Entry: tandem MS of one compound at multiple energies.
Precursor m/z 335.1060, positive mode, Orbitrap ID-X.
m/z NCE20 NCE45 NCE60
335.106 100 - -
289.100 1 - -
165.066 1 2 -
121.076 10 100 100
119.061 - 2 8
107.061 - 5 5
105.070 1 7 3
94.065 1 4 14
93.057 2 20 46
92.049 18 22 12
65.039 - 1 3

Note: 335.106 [C16H19N2O4S+] is the top peak at low CE, replaced by 121.076 [C7H9N2+] once the energy is high.
ADDUCT: [M+H]+
FRAGMENTS: 121.076 C7H9N2+, 94.065 C6H8N+, 93.057 C6H7N+, 92.049 C6H6N+
FORMULA: C16H18N2O4S
SMILES: c1(CN(CC(=O)O)S(=O)(=O)c2ccccc2CC)cccnc1
